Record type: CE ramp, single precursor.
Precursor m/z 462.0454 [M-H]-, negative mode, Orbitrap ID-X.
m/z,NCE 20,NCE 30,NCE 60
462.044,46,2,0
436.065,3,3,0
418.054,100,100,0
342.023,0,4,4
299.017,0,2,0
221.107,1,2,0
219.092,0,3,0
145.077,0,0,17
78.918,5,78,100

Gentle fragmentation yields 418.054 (C22H17BrN3O-) as the main ion, while stronger fragmentation makes 78.918 (Br-) the main ion.
Formula	C23H18BrN3O3
Smiles	Cc1cc(C=C(C#N)C(=O)Nc2cccc(Br)c2)c(C)n1-c1ccc(C(=O)O)cc1
